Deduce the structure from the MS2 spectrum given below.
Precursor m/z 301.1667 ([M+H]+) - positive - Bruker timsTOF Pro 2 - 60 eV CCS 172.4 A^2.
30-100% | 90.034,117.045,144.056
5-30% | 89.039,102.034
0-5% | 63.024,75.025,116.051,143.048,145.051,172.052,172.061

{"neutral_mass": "300.1586", "precursor_ion": "C16H21N4O2+", "fragments": "172.052 C9H6N3O+, 144.056 C8H6N3+, 89.039 C7H5+", "formula": "C16H20N4O2", "rdbe": "9", "groups": "amide; alcohol; benzene ring", "smiles": "CC(C)(O)CN(C(=O)c1ccc(-c2ncn[nH]2)cc1)C1CC1", "name": "N-cyclopropyl-N-(2-hydroxy-2-methylpropyl)-4-(1H-1,2,4-triazol-5-yl)benzamide"}
